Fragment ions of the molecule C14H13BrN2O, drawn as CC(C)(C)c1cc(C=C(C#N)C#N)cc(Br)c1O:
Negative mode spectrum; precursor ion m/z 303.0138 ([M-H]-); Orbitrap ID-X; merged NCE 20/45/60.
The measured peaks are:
78.9184,31.8%
165.0454,5.9%
179.0610,14.2%
180.0687,15.2%
193.0400,4.5%
207.0557,11.2%
208.0634,18.9%
209.0713,10.2%
303.0127,100.0%
